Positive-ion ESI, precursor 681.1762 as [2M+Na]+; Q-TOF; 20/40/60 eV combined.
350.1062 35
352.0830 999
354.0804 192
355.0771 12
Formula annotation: C17H16ClN3O2
